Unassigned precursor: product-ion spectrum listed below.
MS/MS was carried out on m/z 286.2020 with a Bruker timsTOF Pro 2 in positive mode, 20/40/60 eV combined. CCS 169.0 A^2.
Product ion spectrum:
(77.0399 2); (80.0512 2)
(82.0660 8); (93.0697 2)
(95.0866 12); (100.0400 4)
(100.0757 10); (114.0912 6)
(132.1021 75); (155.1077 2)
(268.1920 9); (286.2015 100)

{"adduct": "[M+H]+", "precursor_ion": "C15H28NO4+", "formula": "C15H27NO4", "smiles": "CCC1CC(CC(=O)N2CC(OC)CC2CO)CCO1", "name": "2-(2-ethyloxan-4-yl)-1-[(2S,4R)-2-(hydroxymethyl)-4-methoxypyrrolidin-1-yl]ethan-1-one"}
